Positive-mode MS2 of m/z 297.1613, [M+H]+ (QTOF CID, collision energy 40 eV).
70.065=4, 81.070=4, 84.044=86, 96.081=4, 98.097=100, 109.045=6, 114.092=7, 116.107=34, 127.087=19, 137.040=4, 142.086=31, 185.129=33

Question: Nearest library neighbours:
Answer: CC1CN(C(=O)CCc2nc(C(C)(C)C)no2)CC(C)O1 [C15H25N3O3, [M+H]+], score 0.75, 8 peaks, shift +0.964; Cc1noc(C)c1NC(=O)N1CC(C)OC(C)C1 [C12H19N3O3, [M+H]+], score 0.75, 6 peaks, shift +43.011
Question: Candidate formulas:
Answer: C17H25ClO2 (-1.0 ppm), C15H21FN2O3 (+1.4 ppm), C15H24N2O2S (-6.2 ppm), C15H21F5 (-7.8 ppm); 24 CHNOPSFCl formulas within 10 ppm
Question: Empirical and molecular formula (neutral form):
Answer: C15H21FN2O3
Question: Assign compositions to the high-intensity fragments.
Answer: 116.107 C6H14NO+, 98.097 C6H12N+, 84.044 C4H6NO+
Question: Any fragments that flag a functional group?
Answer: 109.045 = fluorobenzyl
Question: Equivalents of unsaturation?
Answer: 6
Question: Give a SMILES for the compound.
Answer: CC1CN(C(=O)NCCOc2ccc(F)cc2)CC(C)O1
Question: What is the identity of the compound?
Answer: N-[2-(4-fluorophenoxy)ethyl]-2,6-dimethylmorpholine-4-carboxamide
